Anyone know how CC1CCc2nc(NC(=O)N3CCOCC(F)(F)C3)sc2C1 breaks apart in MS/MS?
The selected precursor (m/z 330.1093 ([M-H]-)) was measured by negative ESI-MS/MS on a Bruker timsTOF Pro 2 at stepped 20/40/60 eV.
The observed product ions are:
<peaks>
1) mz:78.0356 int:0.06
2) mz:116.0514 int:0.05 = C5H7FNO-
3) mz:167.0645 int:0.11 = C8H11N2S-
4) mz:310.1038 int:1.00 = C14H17FN3O2S-
5) mz:330.1097 int:0.30 = C14H18F2N3O2S-
</peaks>
